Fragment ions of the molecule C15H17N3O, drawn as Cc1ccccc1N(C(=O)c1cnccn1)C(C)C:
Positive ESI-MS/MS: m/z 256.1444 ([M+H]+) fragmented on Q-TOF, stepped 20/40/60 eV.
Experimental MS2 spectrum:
mz,intensity,formula
196.087,100,C12H10N3+
214.098,79,C12H12N3O+
79.029,57,C4H3N2+
91.054,33,C7H7+
107.024,14,C5H3N2O+
256.145,5,C15H18N3O+
65.039,3,
148.112,3,C10H14N+
